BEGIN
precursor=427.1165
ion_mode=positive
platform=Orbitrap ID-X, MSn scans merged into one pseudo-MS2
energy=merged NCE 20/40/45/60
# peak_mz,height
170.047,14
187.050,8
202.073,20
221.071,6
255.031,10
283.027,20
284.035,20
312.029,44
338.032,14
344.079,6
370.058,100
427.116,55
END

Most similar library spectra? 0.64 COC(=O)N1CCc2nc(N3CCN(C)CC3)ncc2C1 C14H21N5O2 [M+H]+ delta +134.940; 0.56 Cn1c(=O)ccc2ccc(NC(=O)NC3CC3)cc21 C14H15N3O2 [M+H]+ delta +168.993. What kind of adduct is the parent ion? [M+H]+. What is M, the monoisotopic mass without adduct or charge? 426.1095. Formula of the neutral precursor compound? C21H19ClN4O4. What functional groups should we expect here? amide, methoxy, urea, benzene ring, pyridine, aryl chloride. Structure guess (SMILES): COc1cc2nccc(Oc3ccc(NC(=O)NC4CC4)c(Cl)c3)c2cc1C(N)=O. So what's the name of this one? Lenvatinib.
